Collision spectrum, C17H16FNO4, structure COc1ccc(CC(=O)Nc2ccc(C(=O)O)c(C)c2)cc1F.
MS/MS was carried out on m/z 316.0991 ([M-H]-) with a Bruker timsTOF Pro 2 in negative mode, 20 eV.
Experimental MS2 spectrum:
{"peaks": [[316.1001, 999, "C17H15FNO4-"], [135.0251, 580, "C8H4FO-"], [222.0928, 571, "C15H12NO-"], [272.1101, 426, "C16H15FNO2-"], [242.0992, 316, "C15H13FNO-"], [237.0798, 212, "C15H11NO2-"], [106.0668, 113], [252.1032, 95, "C16H14NO2-"], [165.0358, 92, "C9H6FO2-"], [176.0349, 68, "C9H6NO3-"], [109.0462, 42, "C7H6F-"], [124.0326, 38, "C7H5FO-"], [180.0826, 29], [132.0454, 25, "C8H6NO-"], [179.0872, 21]]}
CCS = 168.7
